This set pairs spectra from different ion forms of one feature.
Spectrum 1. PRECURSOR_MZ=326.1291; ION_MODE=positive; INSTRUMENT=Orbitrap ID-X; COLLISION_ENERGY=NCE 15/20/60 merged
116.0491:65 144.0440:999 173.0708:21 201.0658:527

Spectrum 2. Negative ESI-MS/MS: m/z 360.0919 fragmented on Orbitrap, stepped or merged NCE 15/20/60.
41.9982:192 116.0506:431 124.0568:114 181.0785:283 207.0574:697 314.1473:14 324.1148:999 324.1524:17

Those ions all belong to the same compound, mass 325.1218 from 326.1291 as [M+H]+, 325.1225 from 360.0919 as [M+Cl]-.
FORMULA: C18H16FN3O2
FRAGMENTS: from the [M+H]+ precursor, 201.0658 C11H9N2O2+, 144.0440 C9H6NO+, 116.0491 C8H6N+
SMILES: Cc1ccc(NC(=O)CNC(=O)c2c[nH]c3ccccc23)cc1F
